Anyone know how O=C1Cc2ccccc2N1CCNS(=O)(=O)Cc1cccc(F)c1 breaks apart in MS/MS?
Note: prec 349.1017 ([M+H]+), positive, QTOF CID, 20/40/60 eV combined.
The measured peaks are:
109.046:100[C7H6F+] 160.076:49 285.140:37 132.082:21 83.030:8 268.114:6 117.058:5 91.055:4 223.054:3[C10H11N2O2S+] 349.102:2[C17H18FN2O3S+] 159.069:2
